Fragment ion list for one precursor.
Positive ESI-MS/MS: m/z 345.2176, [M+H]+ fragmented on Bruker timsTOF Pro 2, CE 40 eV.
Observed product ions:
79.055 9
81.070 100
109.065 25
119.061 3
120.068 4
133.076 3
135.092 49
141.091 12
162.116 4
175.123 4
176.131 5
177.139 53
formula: C20H28N2O3
smiles: COC(=O)C1CCC(C(=O)N2c3ccccc3N(C)CCC2C)CC1
